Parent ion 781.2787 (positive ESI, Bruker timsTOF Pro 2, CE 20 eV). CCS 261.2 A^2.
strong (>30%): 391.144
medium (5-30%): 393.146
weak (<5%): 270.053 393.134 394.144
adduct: [2M+H]+
formula: C18H22N4O4S
